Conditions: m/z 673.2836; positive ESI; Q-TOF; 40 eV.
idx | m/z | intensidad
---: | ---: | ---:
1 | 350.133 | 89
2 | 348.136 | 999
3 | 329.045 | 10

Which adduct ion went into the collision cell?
[2M+Na]+
So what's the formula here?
C15H23N3O3S
